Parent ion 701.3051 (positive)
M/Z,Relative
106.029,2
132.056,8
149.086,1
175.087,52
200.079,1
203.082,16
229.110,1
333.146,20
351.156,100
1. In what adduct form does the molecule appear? [2M+H]+
2. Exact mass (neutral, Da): 350.1491
3. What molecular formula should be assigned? C18H18N6O2
4. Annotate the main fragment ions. 351.156 C18H19N6O2+, 333.146 C18H17N6O+, 203.082 C11H11N2O2+, 175.087 C10H11N2O+, 132.056 C7H6N3+
5. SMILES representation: O=C(NCc1nnc2ccccn12)C1CCCN1C(=O)c1ccccn1
6. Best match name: (2S)-1-(pyridine-2-carbonyl)-N-({[1,2,4]triazolo[4,3-a]pyridin-3-yl}methyl)pyrrolidine-2-carboxamide
7. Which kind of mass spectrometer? Bruker timsTOF Pro 2
8. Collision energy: stepped 20/40/60 eV
9. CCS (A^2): 252.4
